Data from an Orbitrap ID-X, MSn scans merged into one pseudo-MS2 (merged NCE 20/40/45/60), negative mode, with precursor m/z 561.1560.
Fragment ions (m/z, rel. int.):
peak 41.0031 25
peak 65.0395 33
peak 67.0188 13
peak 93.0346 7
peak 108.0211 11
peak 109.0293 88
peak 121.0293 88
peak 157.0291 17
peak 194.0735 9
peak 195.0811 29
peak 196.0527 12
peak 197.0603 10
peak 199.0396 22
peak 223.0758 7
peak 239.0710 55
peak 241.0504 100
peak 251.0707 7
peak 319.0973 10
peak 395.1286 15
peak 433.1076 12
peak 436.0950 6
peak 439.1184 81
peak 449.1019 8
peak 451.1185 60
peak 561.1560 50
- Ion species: [M-H]-
- Formula: C34H26O8
- SMILES: c1cc(O)cc2oc(-c3cc(O)c4c(c3)OC3(c5ccc(O)cc5O)Oc5cc(O)ccc5C5CC(C)=CC4C53)cc12
- Name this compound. Albanol A
- Genus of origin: Morus
